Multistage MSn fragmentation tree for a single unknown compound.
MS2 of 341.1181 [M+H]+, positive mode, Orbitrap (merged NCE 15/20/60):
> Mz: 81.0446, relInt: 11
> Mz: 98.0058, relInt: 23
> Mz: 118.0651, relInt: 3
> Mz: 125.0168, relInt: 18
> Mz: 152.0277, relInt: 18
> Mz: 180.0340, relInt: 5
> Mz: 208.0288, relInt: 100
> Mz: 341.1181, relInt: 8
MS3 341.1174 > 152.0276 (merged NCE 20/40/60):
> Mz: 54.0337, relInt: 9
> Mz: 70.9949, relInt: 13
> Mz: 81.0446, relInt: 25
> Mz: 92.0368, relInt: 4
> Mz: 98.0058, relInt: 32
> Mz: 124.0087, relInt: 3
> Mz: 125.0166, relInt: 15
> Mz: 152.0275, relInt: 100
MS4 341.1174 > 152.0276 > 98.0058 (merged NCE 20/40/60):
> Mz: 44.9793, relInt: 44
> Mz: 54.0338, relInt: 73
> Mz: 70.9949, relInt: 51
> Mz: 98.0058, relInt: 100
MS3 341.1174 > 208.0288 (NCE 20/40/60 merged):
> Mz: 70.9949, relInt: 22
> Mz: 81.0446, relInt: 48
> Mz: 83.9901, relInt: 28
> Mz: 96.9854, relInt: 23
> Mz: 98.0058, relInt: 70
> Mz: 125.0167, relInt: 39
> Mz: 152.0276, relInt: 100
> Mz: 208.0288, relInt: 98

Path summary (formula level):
C16H17N6OS+ -(C9H11N)-> C7H6N5OS+
1. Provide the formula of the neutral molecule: C16H16N6OS
2. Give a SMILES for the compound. Cn1nnc2c(SCC(=O)N3CCCc4ccccc43)ncnc21
